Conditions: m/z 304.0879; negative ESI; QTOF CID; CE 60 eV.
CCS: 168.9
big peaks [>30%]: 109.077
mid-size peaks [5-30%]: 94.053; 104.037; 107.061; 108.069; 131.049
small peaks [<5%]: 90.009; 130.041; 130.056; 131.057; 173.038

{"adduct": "[M-H]-", "candidate_formulas": "C13H12F5N3 (+0.1 ppm), C13H15N5O2S (+1.7 ppm), C11H14F3N5S (+9.8 ppm); 48 CHNOPSFCl formulas within 10 ppm", "formula": "C13H15N5O2S", "groups": "aniline nitrogen, sulfonamide, benzene ring, pyrazole", "smiles": "Cc1nn(C)c(C)c1S(=O)(=O)Nc1cccc2[nH]ncc12"}
